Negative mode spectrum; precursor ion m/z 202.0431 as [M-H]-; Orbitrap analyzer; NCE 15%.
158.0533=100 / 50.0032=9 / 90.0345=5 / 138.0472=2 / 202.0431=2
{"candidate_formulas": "C12H10ClN (+1.0 ppm), C7H7F2N3O2 (-1.3 ppm), C8H11FNO2P (-3.8 ppm); 5 CHNOPSFCl formulas within 5 ppm", "formula": "C7H7F2N3O2", "fragments": "158.0533 C6H6F2N3-", "smiles": "O=C(O)c1nnn(C2CC2)c1C(F)F"}
